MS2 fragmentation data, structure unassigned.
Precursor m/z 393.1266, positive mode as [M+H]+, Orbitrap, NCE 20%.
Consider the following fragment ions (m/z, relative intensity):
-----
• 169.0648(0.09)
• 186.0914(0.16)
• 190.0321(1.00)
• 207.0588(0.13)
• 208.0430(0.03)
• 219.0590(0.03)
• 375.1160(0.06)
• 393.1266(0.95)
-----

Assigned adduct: [M+H]+. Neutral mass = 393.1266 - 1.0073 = 392.1193 Da.
Mass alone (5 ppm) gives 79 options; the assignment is C22H20N2O3S, error -0.4 ppm, RDBE 14.
Working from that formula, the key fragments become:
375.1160 C22H19N2O2S+, loss of water (H2O)
219.0590 C11H11N2OS+, loss of C11H10O2
207.0588 C10H11N2OS+, loss of C12H10O2
190.0321 C10H8NOS+, loss of C12H13NO2
186.0914 C12H12NO+, loss of C10H9NO2S
169.0648 C12H9O+, loss of C10H12N2O2S
Structure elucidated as CCc1nc2ccc(C(=O)N3CCC4(CC3)OC(=O)c3ccccc34)cc2s1; its formula is C22H20N2O3S.
